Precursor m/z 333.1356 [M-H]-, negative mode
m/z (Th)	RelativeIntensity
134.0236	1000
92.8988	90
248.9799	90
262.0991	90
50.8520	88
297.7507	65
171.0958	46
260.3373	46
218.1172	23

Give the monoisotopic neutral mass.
334.1430
Proposed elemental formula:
C19H18N4O2
Please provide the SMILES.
CCOc1cccc(NC(=O)c2cccc(Nc3cnccn3)c2)c1
Instrument:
Bruker timsTOF Pro 2
Collision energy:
60 eV
CCS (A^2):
193.1
